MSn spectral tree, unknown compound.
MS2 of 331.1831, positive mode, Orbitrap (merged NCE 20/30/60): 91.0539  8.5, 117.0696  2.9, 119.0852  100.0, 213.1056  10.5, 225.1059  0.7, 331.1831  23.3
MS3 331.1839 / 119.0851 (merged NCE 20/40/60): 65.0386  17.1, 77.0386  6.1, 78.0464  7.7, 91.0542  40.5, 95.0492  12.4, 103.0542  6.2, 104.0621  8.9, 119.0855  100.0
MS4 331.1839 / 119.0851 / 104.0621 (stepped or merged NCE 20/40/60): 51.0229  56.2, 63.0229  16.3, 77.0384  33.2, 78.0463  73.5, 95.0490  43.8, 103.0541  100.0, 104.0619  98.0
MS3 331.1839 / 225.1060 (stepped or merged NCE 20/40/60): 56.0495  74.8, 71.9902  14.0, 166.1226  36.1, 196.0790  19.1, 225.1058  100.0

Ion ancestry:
C19H27N2OS+, minus C10H16N2OS gives C9H11+, minus CH3 gives C8H8+
C19H27N2OS+, minus C8H10 gives C11H17N2OS+
Adduct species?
[M+H]+
Identify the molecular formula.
C19H26N2OS
Molecular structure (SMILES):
CCCCCc1c(C)[nH]c(SCc2cc(C)ccc2C)nc1=O
